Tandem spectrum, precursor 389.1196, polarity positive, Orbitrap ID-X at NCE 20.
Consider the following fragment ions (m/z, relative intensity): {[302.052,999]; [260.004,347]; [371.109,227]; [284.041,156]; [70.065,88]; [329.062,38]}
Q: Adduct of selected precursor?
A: [M+H]+
Q: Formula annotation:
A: C16H24N2O5S2
Q: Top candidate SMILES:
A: CC(O)CC1CCCN1C(=O)c1sccc1S(=O)(=O)N1CCOCC1
